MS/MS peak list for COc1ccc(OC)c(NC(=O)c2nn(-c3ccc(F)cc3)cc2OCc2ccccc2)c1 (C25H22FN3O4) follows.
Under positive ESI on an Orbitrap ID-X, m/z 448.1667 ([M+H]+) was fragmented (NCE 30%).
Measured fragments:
strong (>30%): 91.0542 [C7H7+] 205.0411 [C10H6FN2O2+] 223.0516
medium (5-30%): 153.0785 [C8H11NO2+] 166.0865 191.0616 [C10H8FN2O+] 244.1335 269.1088 [C16H14FN2O+] 295.0885 [C17H12FN2O2+] 357.1117 430.1559 [C25H21FN3O3+]
weak (<5%): 148.1123 158.0603 [C10H8NO+] 190.1469 234.1026 236.1184
